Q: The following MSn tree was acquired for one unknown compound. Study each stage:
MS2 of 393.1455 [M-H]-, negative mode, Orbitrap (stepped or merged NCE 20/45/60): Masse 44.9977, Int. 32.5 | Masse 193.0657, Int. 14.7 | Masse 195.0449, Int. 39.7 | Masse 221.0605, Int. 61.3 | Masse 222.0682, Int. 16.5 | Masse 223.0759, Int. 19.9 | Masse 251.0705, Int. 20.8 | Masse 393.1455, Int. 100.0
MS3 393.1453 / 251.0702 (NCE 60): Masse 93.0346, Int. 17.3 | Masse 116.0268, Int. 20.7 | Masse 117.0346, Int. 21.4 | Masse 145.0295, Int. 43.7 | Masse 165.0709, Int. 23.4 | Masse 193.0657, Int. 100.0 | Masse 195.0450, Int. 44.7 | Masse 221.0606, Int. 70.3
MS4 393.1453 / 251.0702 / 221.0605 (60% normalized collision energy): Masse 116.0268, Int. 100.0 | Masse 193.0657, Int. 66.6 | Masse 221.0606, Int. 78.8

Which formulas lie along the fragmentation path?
C22H21N2O5-, minus C6H10N2O2 gives C16H11O3-, minus CH2O gives C15H9O2-
Formula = C22H22N2O5
Smiles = CN(C)CCN1C(=O)C(=O)C(=C(O)c2ccccc2)C1c1ccc2c(c1)OCO2
